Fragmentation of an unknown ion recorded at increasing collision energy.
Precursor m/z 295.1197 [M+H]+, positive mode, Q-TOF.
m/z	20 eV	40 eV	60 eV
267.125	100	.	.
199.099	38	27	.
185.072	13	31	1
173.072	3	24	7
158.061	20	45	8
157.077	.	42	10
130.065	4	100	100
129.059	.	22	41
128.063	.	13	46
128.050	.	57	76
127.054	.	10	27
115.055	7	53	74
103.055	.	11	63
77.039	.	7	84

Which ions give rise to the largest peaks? 267.125 C15H15N4O+, 185.072 C11H9N2O+, 173.072 C10H9N2O+, 157.077 C10H9N2+, 77.039 C6H5+
Composition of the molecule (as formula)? C16H14N4O2
Any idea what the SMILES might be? O=c1ccc(-c2ccccc2)nn1Cc1noc(C2CC2)n1
